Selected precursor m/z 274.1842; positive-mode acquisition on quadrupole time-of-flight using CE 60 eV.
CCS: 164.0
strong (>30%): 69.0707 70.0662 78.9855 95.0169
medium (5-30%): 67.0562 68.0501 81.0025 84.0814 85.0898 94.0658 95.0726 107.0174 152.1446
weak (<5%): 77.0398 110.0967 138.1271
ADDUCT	[M+H]+
NEUTRAL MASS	273.1763
FORMULA	C14H27NO2S
RDBE	2
SMILES	CCC1CCC(N(CCS(C)(=O)=O)C2CC2)CC1
